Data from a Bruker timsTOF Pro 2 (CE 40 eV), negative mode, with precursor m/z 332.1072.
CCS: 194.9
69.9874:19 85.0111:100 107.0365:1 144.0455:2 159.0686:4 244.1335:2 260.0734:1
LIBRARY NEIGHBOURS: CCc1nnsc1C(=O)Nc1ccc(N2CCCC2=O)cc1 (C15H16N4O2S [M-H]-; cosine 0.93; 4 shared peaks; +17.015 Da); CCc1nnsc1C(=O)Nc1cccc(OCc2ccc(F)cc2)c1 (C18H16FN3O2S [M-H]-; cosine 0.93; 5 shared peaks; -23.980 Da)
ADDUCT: [M-H]-
NEUTRAL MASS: 333.1147
FORMULA: C16H19N3O3S
RDBE: 9
GROUPS: amide; benzene ring
NAME: 4-ethyl-N-{3-[(oxolan-2-yl)methoxy]phenyl}-1,2,3-thiadiazole-5-carboxamide
SMILES: CCc1nnsc1C(=O)Nc1cccc(OCC2CCCO2)c1
